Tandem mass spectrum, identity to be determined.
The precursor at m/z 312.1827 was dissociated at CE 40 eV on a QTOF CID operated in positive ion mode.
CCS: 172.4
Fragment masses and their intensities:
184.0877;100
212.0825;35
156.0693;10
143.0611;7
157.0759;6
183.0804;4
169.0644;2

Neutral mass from [M+H]+: 312.1827 - 1.0073 = 311.1754 Da.
Within 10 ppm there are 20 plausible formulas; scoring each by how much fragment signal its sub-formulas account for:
C9H23ClFN9 +1.7 ppm, 21%
C17H21N5O +2.6 ppm, 100%
C9H25N7O3S +4.7 ppm, 96%
C12H21F4N5 +6.8 ppm, 25%
C11H26ClN5O3 +9.7 ppm, 25%
Top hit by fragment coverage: C17H21N5O [+2.6 ppm, RDBE 10]
Top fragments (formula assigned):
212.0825 C12H10N3O+, loss of C5H12N2
184.0877 C11H10N3+, loss of C6H12N2O
157.0759 C10H9N2+, loss of C7H13N3O
156.0693 C10H8N2+, loss of C7H14N3O
143.0611 C9H7N2+, loss of C8H15N3O
Cleavage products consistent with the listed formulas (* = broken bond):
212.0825 *C(=O)c1cccc(Nc2ccc(C)nn2)c1
184.0877 *c1cccc(Nc2ccc(C)nn2)c1
Verdict: Cc1ccc(Nc2cccc(C(=O)N3CCC(CN)C3)c2)nn1 (formula C17H21N5O).
